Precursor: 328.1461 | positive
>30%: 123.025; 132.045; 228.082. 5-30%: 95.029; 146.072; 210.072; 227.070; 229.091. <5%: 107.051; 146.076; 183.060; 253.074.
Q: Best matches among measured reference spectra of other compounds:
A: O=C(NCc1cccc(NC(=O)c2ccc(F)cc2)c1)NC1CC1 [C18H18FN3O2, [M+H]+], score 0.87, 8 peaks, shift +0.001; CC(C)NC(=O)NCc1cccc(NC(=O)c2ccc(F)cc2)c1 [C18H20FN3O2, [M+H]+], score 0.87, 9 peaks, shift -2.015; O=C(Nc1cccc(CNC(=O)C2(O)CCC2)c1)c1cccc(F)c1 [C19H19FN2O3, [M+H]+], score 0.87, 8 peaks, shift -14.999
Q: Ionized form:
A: [M+H]+
Q: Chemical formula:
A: C18H18FN3O2
Q: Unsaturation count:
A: 11
Q: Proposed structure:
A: O=C(NCc1cccc(NC(=O)c2cccc(F)c2)c1)NC1CC1
Q: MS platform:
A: Bruker timsTOF Pro 2
Q: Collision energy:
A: 40 eV
Q: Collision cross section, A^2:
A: 179.4
